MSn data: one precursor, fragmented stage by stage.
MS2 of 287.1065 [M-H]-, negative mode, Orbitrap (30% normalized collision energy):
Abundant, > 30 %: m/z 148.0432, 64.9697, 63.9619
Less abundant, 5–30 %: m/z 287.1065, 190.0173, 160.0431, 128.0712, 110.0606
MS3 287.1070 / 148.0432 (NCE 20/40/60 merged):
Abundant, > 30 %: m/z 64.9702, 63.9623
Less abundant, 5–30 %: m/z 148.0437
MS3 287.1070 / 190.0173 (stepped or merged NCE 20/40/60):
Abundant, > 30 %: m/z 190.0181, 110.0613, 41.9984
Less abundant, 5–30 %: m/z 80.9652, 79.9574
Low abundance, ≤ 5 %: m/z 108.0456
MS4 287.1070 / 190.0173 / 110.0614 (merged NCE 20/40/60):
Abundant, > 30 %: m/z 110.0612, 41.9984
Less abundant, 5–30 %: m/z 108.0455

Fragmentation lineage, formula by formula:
C12H19N2O4S-, minus C7H9NO2 gives C5H10NO2S-
C12H19N2O4S-, minus C6H11N gives C6H8NO4S-, minus O3S gives C6H8NO-
{"formula": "C12H20N2O4S", "name": "1-[bis(prop-2-en-1-yl)sulfamoyl]piperidine-4-carboxylic acid", "smiles": "C=CCN(CC=C)S(=O)(=O)N1CCC(C(=O)O)CC1"}
